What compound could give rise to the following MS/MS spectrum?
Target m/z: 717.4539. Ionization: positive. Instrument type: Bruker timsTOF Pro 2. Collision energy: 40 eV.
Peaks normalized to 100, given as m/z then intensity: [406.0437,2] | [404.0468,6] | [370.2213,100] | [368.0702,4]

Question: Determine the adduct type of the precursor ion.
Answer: [2M+Na]+
Question: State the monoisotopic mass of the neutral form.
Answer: 347.2321
Question: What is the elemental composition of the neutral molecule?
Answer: C18H29N5O2
Question: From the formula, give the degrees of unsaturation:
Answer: 7
Question: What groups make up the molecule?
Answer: amide, urea, piperazine, pyrazole
Question: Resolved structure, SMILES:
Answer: CC(C)n1ccc(C(=O)N2CCN(C(=O)NC3CCCCC3)CC2)n1
Question: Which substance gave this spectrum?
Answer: N-cyclohexyl-4-[1-(propan-2-yl)-1H-pyrazole-3-carbonyl]piperazine-1-carboxamide
